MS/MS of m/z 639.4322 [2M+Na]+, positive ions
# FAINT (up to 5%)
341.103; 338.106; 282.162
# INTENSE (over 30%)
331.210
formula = C16H28N4O2
instrument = Bruker timsTOF Pro 2
collision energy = 20 eV
ccs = 249.9
